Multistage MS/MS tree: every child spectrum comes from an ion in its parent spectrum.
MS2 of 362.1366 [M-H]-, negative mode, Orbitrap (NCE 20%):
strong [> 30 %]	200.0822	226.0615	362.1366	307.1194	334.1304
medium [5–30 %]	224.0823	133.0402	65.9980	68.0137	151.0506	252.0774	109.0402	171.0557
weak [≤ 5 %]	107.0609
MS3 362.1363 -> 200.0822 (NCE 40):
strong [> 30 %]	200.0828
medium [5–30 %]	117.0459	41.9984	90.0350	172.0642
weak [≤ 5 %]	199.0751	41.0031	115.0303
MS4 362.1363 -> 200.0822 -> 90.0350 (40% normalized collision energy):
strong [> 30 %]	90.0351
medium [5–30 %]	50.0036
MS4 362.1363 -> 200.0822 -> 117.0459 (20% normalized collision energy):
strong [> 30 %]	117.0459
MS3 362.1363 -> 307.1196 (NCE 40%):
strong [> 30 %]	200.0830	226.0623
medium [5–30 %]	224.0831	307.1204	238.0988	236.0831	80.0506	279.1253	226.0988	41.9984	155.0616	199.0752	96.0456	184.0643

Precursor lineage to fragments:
C18H16N7O2- -(C7H6N4O)-> C11H10N3O- -(C5H6N2O)-> C6H4N-
1. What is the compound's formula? C18H17N7O2
2. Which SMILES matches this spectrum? Cc1cc(=O)[nH]c(-c2cccc(NC(=O)c3cn(CCCC#N)nn3)c2)n1
